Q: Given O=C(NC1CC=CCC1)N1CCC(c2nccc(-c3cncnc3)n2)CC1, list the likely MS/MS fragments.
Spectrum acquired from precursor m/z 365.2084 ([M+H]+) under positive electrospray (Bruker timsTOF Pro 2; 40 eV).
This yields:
tall, >30%: 225.114 / 242.141
medium, 5-30%: 268.120 / 240.125 / 210.090 / 197.083
CCS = 194.3
